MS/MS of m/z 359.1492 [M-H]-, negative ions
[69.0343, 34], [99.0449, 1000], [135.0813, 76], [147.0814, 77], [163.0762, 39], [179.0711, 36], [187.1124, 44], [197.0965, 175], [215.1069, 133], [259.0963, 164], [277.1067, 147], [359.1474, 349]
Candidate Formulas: C20H24O6 (-2.3 ppm), C14H29ClO8 (+3.8 ppm), C15H27F3O4S (-4.8 ppm); 39 CHNOPSFCl formulas within 5 ppm
Formula: C20H24O6
Fragments: 277.1067 C15H17O5-, 259.0963 C15H15O4-, 215.1069 C14H15O2-, 197.0965 C14H13O-, 187.1124 C13H15O-, 99.0449 C5H7O2-, 69.0343 C4H5O-
Class: Prenol lipids / Terpene lactones
Smiles: O=C(OC1C(C)=CC(=O)C=C(C)CC2OC(=O)C(=C)C2C1O)C(C)=CC
Instrument: Orbitrap ID-X
Collision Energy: NCE 20/30/60 merged
